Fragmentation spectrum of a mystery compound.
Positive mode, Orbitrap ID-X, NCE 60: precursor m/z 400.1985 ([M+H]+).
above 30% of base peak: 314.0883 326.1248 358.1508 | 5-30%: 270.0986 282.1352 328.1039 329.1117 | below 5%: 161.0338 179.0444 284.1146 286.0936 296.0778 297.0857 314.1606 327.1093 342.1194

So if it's [M+H]+, the molecule itself is 400.1985 - 1.0073 = 399.1912 Da.
40 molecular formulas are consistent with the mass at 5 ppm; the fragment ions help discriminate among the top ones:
C11H27FN9O4P +1.1 ppm, 96%
C20H25N5O4 +1.4 ppm, 97%
C16H30FNO9 +1.9 ppm, 95%
C12H29N7O6S +3.1 ppm, 97%
Parsimony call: C20H25N5O4 (+1.4 ppm, RDBE 11) beats C12H29N7O6S, which covers the fragments equally but needs more heteroatom kinds.
Here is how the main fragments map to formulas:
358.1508 C17H20N5O4+, loss of propene (C3H6)
329.1117 C15H15N5O4+, loss of C5H11
328.1039 C15H14N5O4+, loss of C5H12
326.1248 C16H16N5O3+, loss of C4H10O
314.0883 C14H12N5O4+, loss of C6H14
282.1352 C15H16N5O+, loss of C5H10O3
270.0986 C13H12N5O2+, loss of C7H14O2
The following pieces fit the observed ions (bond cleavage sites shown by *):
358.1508 *N1c2nc(Nc3ccc(C(=O)O)cc3OC)ncc2N(C)C(=O)C1CC
329.1117 *C1C(=O)N(C)c2cnc(Nc3ccc(C(=O)O)cc3OC)nc2N1*
328.1039 *C1C(=O)N(C)c2cnc(Nc3ccc(C(=O)O)cc3OC)nc2N1*
326.1248 *c1cc(C(=O)O)ccc1Nc1ncc2c(n1)N(*)C(CC)C(=O)N2C
Formula C20H25N5O4 - structure CC(C)N1c2nc(Nc3ccc(C(=O)O)cc3OC)ncc2N(C)C(=O)C1CC.
